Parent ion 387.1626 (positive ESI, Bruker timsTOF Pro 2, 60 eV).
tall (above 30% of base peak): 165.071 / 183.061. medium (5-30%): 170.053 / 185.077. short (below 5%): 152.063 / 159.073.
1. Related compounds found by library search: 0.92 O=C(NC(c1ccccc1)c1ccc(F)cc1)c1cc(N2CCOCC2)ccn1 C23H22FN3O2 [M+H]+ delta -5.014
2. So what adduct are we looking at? [M+H]+
3. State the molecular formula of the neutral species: C23H19FN4O
4. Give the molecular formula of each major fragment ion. 185.077 C13H10F+; 183.061 C13H8F+
5. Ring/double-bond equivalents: 16
6. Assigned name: N-[(4-fluorophenyl)(phenyl)methyl]-4-(1-methyl-1H-1,2,4-triazol-3-yl)benzamide
7. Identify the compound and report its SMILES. Cn1cnc(-c2ccc(C(=O)NC(c3ccccc3)c3ccc(F)cc3)cc2)n1
